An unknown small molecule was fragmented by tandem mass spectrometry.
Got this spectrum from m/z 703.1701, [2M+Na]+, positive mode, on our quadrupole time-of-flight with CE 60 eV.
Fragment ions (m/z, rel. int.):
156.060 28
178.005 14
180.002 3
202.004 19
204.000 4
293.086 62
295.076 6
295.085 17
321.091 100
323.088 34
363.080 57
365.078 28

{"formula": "C15H15ClF2N4O", "rdbe": "9", "groups": "amide; benzene ring; piperidine; aryl chloride", "smiles": "O=C(c1cn(-c2ccccc2Cl)nn1)N1CCCCC1C(F)F"}
